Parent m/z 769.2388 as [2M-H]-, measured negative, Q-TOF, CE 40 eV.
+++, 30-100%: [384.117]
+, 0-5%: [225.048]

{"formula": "C20H17F2N3O3", "smiles": "CC(NC(=O)c1cc2c(OC(F)F)cccc2[nH]1)c1ccc2c(c1)CC(=O)N2"}
